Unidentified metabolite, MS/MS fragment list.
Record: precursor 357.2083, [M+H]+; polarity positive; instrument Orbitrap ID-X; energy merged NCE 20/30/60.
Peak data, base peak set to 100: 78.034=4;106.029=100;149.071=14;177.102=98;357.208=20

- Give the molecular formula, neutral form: C20H25FN4O
- Resolved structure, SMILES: CC(CCN1CCN(c2ccc(F)cc2)CC1)NC(=O)c1cccnc1
- Can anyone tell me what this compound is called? Niaprazine
